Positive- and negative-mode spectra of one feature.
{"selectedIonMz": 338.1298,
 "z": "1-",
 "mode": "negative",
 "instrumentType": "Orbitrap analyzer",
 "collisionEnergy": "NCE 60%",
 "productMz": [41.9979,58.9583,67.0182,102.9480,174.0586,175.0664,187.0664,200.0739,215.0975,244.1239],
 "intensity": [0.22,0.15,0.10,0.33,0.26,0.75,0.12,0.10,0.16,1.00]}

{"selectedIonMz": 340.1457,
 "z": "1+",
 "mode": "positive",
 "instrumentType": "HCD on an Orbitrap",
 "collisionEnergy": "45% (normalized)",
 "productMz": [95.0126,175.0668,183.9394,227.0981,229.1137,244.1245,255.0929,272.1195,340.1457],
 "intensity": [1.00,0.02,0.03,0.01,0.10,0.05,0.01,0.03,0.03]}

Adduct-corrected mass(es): 339.1371 from 338.1298 as [M-H]-, 339.1384 from 340.1457 as [M+H]+.
Question: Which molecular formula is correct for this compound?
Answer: C19H18FN3O2
Question: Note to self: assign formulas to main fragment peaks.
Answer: from the [M-H]- precursor, 244.1239 C14H15FN3-; 215.0975 C13H12FN2-; 175.0664 C10H8FN2-; 174.0586 C10H7FN2-; 41.9979 CNO-
Question: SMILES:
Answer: c1(C(=O)N2CCCC(c3cc(-c4ccc(F)cc4)n[nH]3)C2)ccoc1
Question: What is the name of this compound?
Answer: 3-[3-(4-FLUOROPHENYL)-1H-PYRAZOL-5-YL]-1-(FURAN-3-CARBONYL)PIPERIDINE
